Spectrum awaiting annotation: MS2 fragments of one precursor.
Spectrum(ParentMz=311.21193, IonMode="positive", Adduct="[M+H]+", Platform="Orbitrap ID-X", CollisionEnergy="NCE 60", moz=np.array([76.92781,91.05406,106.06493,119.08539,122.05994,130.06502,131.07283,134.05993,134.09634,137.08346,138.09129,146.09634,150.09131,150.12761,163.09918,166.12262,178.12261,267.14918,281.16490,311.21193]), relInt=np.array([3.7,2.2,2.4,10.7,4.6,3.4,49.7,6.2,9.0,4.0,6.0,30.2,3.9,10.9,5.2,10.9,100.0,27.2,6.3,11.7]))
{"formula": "C20H26N2O", "groups": "phenol, aniline nitrogen, benzene ring", "smiles": "CCN(CC)c1ccc(C=Nc2c(C)cc(C)cc2C)c(O)c1", "name": "5-(diethylamino)-2-[(mesitylimino)methyl]phenol"}
